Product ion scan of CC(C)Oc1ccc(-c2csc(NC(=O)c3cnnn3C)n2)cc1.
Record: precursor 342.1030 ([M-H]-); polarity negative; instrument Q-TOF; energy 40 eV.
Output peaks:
118.029=2 147.999=5 149.007=2 150.043=100 175.009=3 189.013=13[C9H5N2OS-] 201.011=3[C10H5N2OS-] 214.020=15 228.023=10 242.039=2 299.048=45[C13H9N5O2S-]
